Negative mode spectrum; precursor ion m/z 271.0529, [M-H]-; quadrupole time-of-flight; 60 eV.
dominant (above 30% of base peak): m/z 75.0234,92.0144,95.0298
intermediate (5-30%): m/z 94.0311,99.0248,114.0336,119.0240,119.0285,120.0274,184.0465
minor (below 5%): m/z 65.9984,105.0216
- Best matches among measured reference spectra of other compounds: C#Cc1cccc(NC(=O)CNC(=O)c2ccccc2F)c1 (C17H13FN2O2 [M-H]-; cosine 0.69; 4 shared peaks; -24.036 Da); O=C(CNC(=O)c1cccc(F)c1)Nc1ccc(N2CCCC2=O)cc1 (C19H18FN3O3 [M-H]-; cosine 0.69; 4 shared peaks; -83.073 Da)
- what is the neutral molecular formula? C14H9FN2O3
- Annotate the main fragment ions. 114.0336 C8H4N-, 95.0298 C6H4F-, 92.0144 C5H2NO-, 75.0234 C6H3-, 65.9984 C3NO-
- What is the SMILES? O=C(Nc1cc(-c2ccccc2F)no1)c1ccoc1
- Library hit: N-[3-(2-fluorophenyl)-1,2-oxazol-5-yl]furan-3-carboxamide
